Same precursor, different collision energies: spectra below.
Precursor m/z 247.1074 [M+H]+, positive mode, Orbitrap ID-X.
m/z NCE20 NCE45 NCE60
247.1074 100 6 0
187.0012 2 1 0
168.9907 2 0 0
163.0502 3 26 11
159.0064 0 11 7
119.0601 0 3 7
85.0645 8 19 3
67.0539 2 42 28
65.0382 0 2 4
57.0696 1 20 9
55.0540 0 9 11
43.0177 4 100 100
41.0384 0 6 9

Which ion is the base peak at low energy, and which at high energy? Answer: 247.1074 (C13H15N2O3+) and 43.0177 (C2H3O+), respectively.
{"fragments": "163.0502 C8H7N2O2+, 85.0645 C5H9O+, 67.0539 C5H7+, 57.0696 C4H9+, 55.0540 C4H7+, 43.0177 C2H3O+", "formula": "C13H14N2O3", "smiles": "O=C(O)c1ccc2c(c1)ncn2CC1CCCO1"}
